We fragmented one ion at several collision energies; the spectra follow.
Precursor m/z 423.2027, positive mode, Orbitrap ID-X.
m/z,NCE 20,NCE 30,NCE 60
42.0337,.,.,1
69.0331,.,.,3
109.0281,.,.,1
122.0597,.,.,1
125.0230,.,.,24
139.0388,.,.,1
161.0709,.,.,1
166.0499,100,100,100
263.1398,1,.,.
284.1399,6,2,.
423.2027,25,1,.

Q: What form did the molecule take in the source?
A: [M+H]+
Q: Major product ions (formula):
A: 166.0499 C8H8NO3+
Q: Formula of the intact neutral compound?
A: C23H26N4O4
Q: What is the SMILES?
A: COc1cc(=O)n(C)cc1C(=O)N1CCC(Cn2c(C)nc3ccccc3c2=O)CC1
